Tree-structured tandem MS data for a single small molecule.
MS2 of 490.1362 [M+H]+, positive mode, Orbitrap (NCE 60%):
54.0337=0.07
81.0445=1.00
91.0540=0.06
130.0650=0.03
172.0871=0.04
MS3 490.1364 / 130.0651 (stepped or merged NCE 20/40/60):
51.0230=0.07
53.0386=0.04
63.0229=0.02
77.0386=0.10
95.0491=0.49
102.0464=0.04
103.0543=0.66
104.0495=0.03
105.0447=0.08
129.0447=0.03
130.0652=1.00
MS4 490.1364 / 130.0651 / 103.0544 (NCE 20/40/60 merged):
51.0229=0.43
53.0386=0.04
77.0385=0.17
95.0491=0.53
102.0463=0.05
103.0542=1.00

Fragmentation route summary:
C25H24N5O2S2+, minus C16H16N4O2S2 gives C9H8N+, minus CHN gives C8H7+
MolecularFormula:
C25H23N5O2S2
Class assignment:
1,4-benzodiazepines
Inferred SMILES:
N#Cc1ccc2c(c1)CN(S(=O)(=O)c1cccs1)C(Cc1ccccc1)CN2Cc1cnc[nH]1
